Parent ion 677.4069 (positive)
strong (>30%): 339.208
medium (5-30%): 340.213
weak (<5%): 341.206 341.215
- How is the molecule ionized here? [2M+H]+
- Formula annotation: C21H26N2O2
- Which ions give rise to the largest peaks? 339.208 C21H27N2O2+
- how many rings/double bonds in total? 10
- Which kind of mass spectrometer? Bruker timsTOF Pro 2
- Collision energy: 20 eV
- Collision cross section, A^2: 259.9
